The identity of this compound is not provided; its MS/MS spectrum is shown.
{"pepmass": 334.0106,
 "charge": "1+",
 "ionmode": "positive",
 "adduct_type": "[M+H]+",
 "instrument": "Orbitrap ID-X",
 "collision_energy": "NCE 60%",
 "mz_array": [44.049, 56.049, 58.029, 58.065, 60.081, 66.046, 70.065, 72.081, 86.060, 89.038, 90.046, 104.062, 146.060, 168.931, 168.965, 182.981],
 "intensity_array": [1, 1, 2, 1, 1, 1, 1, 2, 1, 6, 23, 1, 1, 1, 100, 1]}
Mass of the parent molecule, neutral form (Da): 333.0034
PRECURSOR_FORMULA: C12H17BrNO3S+
Major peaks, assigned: 168.965 C7H6Br+, 90.046 C7H6+, 89.038 C7H5+
What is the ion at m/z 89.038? C7H5+
How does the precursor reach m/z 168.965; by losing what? C5H11NO3S
Proposed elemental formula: C12H16BrNO3S
What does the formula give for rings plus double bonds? 5
Which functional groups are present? amide; benzene ring; aryl bromide
Please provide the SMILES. CCN(C)C(=O)CS(=O)(=O)Cc1ccc(Br)cc1
